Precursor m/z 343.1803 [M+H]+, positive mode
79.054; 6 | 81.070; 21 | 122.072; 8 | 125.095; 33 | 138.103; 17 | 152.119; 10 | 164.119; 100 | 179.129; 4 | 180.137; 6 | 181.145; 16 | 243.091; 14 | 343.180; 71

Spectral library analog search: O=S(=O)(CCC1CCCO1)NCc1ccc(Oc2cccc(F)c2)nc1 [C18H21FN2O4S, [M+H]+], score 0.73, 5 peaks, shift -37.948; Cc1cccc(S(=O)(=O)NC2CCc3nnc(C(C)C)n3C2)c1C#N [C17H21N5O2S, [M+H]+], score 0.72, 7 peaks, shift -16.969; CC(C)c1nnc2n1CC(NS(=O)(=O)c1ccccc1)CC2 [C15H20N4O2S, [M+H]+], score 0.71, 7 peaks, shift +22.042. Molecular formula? C15H26N4O3S. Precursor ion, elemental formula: C15H27N4O3S+. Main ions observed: 243.091 C9H15N4O2S+; 181.145 C9H17N4+; 164.119 C9H14N3+; 138.103 C7H12N3+; 81.070 C6H9+. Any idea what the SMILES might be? CC(C)c1nnc2n1CC(NS(=O)(=O)CC1CCCCO1)CC2. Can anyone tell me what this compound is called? 1-(oxan-2-yl)-N-[3-(propan-2-yl)-5H,6H,7H,8H-[1,2,4]triazolo[4,3-a]pyridin-6-yl]methanesulfonamide. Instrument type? Bruker timsTOF Pro 2. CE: 40 eV. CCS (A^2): 179.1.
